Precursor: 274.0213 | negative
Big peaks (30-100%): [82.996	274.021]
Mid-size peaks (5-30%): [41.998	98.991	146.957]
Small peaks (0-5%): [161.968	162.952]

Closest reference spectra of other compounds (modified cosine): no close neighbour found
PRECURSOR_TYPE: [M-H]-
Which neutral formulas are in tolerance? C10H13NO4S2 (-0.1 ppm), C7H9ClF3N3O3 (+0.4 ppm), C9H13Cl2F2NO2 (-2.1 ppm); 20 CHNOPSFCl formulas within 5 ppm
Top-ranked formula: C10H13NO4S2
Identify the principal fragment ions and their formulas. 146.957 C4H3O2S2-; 82.996 C4H3S-; 41.998 CNO-
Which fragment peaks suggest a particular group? 41.998 = cyanate
Structure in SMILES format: CC1(C(=O)NS(=O)(=O)c2cccs2)CCOC1
Instrument: Orbitrap ID-X
Which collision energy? NCE 20/45/60 merged
